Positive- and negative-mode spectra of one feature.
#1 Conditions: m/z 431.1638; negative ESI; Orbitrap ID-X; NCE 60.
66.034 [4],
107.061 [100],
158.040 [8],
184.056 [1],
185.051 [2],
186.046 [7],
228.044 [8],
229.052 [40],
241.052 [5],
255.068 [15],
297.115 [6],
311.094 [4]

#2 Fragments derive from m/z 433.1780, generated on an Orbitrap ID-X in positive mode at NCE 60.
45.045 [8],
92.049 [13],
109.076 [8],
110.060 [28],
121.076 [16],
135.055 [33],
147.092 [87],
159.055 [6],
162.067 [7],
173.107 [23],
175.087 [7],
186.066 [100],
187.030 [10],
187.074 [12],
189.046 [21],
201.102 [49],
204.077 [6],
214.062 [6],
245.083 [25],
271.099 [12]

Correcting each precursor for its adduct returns 432.1711 from 431.1638 as [M-H]-; 432.1707 from 433.1780 as [M+H]+.
FORMULA	C23H21FN6O2
FRAGMENTS	from the [M+H]+ precursor, 201.102 C12H13N2O+, 186.066 C10H8N3O+, 147.092 C9H11N2+, 135.055 C7H7N2O+, 110.060 C6H8NO+
SMILES	Cc1cccc(NC(=O)C2CCCN(c3ncnc4onc(-c5ccc(F)cc5)c34)C2)n1
